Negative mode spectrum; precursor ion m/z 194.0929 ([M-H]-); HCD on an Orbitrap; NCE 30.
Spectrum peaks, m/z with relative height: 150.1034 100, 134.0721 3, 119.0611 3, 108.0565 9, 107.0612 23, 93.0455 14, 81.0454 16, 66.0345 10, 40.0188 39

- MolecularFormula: C9H13N3O2
- Which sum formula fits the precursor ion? C9H12N3O2-
- Please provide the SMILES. CN1CCCC1c1cc(C(=O)O)n[nH]1
